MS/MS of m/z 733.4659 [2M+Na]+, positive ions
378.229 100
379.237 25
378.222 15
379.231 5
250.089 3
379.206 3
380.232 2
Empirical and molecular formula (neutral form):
C20H29N5O
Instrument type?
Bruker timsTOF Pro 2
CE:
20 eV
CCS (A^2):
272.0
